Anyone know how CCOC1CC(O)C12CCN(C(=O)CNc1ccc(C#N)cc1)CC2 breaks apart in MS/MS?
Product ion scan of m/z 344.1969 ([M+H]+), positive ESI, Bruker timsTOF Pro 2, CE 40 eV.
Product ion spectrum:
93.071 / 52, 104.050 / 39, 122.097 / 115, 131.061 / 1000, 140.107 / 35, 186.149 / 166
CCS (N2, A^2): 193.0
